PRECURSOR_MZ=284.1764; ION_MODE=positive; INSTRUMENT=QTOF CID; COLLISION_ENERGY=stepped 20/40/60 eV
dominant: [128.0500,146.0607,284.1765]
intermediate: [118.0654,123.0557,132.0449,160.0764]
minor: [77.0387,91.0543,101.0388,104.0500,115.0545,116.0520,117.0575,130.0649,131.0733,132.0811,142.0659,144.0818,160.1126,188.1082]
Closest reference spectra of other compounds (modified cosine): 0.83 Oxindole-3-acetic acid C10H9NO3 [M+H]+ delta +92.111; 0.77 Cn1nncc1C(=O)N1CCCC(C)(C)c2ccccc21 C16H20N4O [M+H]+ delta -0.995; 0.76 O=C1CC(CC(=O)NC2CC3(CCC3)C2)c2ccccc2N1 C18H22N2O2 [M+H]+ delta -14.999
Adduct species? [M+H]+
Which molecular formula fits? C17H21N3O
SMILES: C1CC(C)c2ccccc2N(C(=O)c2cc(C)nn2C)C1
Structure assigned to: 1-(1,3-dimethyl-1H-pyrazole-5-carbonyl)-5-methyl-2,3,4,5-tetrahydro-1H-1-benzazepine
